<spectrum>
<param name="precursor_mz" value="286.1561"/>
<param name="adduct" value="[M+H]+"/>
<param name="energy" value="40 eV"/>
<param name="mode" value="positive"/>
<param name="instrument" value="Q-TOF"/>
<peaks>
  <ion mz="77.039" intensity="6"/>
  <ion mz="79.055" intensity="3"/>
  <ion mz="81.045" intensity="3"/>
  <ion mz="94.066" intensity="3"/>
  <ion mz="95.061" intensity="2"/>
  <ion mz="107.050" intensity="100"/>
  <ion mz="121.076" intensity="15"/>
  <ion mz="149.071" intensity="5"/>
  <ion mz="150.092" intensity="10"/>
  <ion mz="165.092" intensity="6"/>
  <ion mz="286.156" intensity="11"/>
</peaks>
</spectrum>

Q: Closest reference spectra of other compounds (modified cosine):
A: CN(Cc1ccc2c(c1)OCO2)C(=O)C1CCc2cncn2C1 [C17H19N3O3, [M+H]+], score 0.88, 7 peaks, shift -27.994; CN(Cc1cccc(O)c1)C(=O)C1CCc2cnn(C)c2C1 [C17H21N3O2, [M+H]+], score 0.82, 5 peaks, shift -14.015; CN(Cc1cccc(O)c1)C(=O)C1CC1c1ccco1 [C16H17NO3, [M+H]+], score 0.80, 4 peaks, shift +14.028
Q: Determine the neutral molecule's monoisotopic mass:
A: 285.1477
Q: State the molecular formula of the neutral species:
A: C16H19N3O2
Q: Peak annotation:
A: 150.092 C9H12NO+; 149.071 C8H9N2O+; 121.076 C7H9N2+; 107.050 C7H7O+; 77.039 C6H5+
Q: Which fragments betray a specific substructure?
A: 77.039 = phenyl
Q: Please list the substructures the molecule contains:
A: amide; phenol; benzene ring; imidazole
Q: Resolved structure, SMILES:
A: CN(Cc1cccc(O)c1)C(=O)C1CCc2cncn2C1
